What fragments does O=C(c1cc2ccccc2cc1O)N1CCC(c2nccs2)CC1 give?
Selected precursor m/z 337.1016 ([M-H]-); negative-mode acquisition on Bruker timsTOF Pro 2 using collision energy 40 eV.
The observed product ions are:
# abundant
143.050 212.072 337.102
# less abundant
114.047 142.042 167.065 168.045 171.045 186.056 199.071 276.091 303.114 311.087
# low abundance
124.022 170.037 185.061 194.061 200.071 279.115 319.091
